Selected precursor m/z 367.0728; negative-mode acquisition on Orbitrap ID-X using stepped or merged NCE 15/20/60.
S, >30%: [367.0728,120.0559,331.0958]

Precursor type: [M+Cl]-
What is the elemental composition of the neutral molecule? C16H17ClN4O2
What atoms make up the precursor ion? C16H17Cl2N4O2-
Name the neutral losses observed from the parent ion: ClH (hydrogen chloride) to 331.0958
2D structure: Cc1cc2n(CCNC(=O)COc3ccc(Cl)cc3)ccn2n1
